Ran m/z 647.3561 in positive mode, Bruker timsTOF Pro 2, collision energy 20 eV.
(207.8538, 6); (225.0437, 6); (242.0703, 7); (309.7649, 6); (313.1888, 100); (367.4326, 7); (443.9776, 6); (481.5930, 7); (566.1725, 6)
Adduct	[2M+Na]+
Formula	C19H24N2O2
Rdbe	9
Groups	amide, benzene ring, pyridine
Smiles	CCN(C(=O)c1cncc2ccccc12)C1CCOC(C)(C)C1
